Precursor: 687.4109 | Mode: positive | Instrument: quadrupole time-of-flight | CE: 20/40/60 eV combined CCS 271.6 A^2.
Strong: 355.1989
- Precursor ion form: [2M+Na]+
- Monoisotopic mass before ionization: 332.2100
- Identify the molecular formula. C19H28N2O3
